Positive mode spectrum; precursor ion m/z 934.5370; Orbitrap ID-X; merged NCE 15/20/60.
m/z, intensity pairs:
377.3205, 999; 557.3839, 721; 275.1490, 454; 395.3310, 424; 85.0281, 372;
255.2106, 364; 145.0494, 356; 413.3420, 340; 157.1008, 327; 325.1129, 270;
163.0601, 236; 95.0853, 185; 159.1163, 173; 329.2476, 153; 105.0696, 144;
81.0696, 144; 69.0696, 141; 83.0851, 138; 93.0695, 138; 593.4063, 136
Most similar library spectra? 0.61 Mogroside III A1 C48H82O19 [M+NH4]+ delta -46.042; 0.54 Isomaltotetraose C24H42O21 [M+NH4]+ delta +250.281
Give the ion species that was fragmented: [M+NH4]+
If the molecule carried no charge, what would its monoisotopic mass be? 916.5032
So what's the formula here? C46H76O18
Which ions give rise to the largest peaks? 557.3839 C34H53O6+, 325.1129 C12H21O10+, 275.1490 C13H23O6+, 145.0494 C6H9O4+, 85.0281 C4H5O2+
Key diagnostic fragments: 69.0696 = prenyl cation
Chemotaxonomic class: Steroidal glycosides
Give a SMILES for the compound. OC1C(OCC2OC(OC3CC4=CCC5C6CCC(C(C)C(CC(C)=C(C)C)OC7OC(CO)C(O)C(O)C7O)C6(C)CCC5C4(C)C(O)C3)C(O)C(O)C2O)OC(CO)C(O)C1O
Identified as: challenge-130
